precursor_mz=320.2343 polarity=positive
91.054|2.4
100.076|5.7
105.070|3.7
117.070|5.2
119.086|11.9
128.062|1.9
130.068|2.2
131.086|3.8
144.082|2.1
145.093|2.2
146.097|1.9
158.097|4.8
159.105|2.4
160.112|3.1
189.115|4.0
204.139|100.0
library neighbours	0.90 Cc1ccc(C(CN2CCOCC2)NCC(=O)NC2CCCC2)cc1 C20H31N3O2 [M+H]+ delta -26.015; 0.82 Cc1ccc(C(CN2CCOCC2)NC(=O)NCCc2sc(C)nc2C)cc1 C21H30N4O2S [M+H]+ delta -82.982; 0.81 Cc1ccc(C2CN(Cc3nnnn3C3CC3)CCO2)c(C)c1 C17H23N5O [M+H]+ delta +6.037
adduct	[M+H]+
formula	C18H29N3O2
smiles	Cc1ccccc1C(CN1CCOCC1)NCC(=O)NC(C)C
instrument	Bruker timsTOF Pro 2
collision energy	40 eV
